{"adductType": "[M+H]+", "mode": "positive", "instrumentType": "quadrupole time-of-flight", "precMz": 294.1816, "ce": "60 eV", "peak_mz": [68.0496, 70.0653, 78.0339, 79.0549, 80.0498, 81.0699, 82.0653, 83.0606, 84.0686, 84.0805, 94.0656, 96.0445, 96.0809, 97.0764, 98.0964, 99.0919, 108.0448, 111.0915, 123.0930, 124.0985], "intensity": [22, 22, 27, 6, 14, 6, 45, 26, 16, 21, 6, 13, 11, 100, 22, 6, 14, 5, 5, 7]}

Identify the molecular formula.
C15H23N3O3
Propose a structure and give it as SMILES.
CC(C)(O)CN1CCN(C(=O)COc2cccnc2)CC1
